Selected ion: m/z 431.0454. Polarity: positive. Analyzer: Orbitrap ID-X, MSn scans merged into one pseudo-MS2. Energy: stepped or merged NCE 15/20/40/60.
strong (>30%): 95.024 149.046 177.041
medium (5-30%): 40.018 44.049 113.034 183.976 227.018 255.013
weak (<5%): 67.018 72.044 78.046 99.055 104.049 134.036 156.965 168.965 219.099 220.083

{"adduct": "[M+H]+", "formula": "C17H15BrN6O3", "precursor_ion": "C17H16BrN6O3+", "smiles": "O=C1NCCN(C(=O)Cn2ncn3nccc3c2=O)C1c1ccccc1Br"}
